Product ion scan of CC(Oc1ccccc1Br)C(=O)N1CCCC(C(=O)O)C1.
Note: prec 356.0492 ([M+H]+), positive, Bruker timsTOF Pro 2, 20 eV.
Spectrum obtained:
112.0760 (17) C6H10NO+,
128.0710 (25) C6H10NO2+,
130.0870 (26) C6H12NO2+,
138.0916 (17) C8H12NO+,
156.1022 (31) C8H14NO2+,
166.0870 (100) C9H12NO2+,
184.0975 (36) C9H14NO3+,
185.1050 (30) C9H15NO3+,
198.9758 (14) C8H8BrO+,
338.0381 (9) C15H17BrNO3+,
356.0496 (79) C15H19BrNO4+
